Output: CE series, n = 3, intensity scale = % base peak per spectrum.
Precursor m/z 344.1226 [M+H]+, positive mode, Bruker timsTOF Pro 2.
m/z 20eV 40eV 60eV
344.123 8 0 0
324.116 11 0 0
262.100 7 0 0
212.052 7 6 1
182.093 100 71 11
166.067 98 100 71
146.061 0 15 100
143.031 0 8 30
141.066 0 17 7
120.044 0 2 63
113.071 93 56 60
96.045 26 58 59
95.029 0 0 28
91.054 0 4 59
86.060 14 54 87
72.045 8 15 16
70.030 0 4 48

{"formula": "C15H16F3N3O3", "smiles": "Cc1noc(C)c1NC(=O)NCCOc1ccccc1C(F)(F)F"}
